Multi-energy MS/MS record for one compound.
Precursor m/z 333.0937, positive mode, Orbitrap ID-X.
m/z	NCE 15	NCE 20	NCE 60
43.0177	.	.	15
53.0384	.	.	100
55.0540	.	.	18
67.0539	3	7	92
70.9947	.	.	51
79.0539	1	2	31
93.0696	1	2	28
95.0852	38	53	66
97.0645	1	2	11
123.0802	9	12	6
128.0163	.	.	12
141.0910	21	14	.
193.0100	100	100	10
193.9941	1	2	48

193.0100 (C5H9N2O2S2+) dominates at low energy and 53.0384 (C4H5+) at high energy.
1. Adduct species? [M+H]+
2. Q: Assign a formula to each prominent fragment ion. 193.0100 C5H9N2O2S2+, 141.0910 C8H13O2+, 128.0163 C5H6NOS+, 123.0802 C8H11O+, 97.0645 C6H9O+, 95.0852 C7H11+, 93.0696 C7H9+, 79.0539 C6H7+
3. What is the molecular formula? C13H20N2O4S2
4. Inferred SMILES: Cc1nc(S(=O)(=O)NC(=O)CCC2CCOCC2)sc1C
